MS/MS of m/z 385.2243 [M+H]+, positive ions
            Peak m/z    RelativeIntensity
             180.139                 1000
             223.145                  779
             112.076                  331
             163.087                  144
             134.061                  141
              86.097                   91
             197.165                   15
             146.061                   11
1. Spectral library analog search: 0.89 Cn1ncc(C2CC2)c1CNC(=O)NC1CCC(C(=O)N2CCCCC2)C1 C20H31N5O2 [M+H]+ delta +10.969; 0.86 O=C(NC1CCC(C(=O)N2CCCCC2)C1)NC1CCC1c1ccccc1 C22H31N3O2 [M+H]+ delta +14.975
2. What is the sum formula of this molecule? C21H28N4O3
3. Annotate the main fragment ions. 223.145 C12H19N2O2+; 180.139 C11H18NO+; 112.076 C6H10NO+
4. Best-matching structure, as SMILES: C1CC(NC(=O)NCCc2noc3ccccc23)CC1C(=O)N1CCCCC1
5. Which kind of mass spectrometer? Bruker timsTOF Pro 2
6. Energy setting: 40 eV
7. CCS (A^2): 200.1
